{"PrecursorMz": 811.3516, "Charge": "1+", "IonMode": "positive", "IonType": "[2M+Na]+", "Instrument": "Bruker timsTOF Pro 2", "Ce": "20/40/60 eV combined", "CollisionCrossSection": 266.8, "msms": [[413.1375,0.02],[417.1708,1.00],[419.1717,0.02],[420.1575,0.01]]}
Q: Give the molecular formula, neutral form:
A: C22H23FN4O2
